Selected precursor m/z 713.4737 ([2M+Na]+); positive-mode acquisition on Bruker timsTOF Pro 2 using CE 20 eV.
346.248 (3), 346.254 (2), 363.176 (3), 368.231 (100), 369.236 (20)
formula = C20H31N3O2
